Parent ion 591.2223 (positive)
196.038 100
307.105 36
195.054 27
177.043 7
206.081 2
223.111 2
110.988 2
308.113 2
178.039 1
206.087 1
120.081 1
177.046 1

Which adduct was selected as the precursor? [2M+Na]+
What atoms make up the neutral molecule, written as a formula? C16H16N2O3
What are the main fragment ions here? 307.105 C16H16N2NaO3+; 195.054 C10H8N2NaO+; 177.043 C10H6N2Na+
Unsaturation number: 10
Name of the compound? 1-(quinoline-8-amido)cyclopentane-1-carboxylic acid
Structure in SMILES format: O=C(NC1(C(=O)O)CCCC1)c1cccc2cccnc12
Instrument: Bruker timsTOF Pro 2
Collision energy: 60 eV
CCS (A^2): 243.3
